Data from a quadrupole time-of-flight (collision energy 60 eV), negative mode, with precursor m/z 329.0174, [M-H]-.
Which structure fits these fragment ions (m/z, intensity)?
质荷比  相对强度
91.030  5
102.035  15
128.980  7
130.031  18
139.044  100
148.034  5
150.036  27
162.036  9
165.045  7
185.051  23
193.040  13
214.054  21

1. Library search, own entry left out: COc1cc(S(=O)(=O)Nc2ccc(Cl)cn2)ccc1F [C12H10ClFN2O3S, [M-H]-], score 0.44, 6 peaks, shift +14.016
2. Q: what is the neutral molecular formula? C13H12ClFN2O3S
3. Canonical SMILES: COc1ccc(S(=O)(=O)Nc2ncccc2Cl)c(C)c1F
